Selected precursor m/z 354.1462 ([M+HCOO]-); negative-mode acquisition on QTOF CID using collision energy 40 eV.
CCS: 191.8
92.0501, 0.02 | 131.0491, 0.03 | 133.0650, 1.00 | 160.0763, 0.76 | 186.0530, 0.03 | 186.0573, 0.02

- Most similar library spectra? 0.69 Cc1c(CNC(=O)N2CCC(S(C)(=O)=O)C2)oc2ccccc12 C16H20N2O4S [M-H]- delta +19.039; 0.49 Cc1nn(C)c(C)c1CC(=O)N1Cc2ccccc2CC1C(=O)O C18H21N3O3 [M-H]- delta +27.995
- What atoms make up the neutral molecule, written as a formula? C18H19N3O2
- Label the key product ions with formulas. 160.0763 C10H10NO-, 133.0650 C9H9O-
- Best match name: 3-[(3-methyl-1-benzofuran-2-yl)methyl]-1-[(6-methylpyridin-3-yl)methyl]urea
- Proposed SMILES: Cc1ccc(CNC(=O)NCc2oc3ccccc3c2C)cn1
